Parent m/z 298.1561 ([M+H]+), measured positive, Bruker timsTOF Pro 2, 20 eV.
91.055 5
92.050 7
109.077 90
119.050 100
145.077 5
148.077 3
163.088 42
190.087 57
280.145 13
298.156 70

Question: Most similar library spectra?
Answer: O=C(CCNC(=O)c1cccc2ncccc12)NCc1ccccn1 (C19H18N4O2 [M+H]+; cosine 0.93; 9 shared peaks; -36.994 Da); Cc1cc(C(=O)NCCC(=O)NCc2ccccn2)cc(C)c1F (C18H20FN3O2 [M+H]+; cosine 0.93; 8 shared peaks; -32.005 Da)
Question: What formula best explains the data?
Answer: C17H19N3O2
Question: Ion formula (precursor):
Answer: C17H20N3O2+
Question: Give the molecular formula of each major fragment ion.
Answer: 280.145 C17H18N3O+, 190.087 C11H12NO2+, 163.088 C9H11N2O+, 145.077 C9H9N2+, 119.050 C8H7O+, 109.077 C6H9N2+, 92.050 C6H6N+, 91.055 C7H7+
Question: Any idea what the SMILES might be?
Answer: Cc1ccccc1C(=O)NCCC(=O)NCc1ccccn1
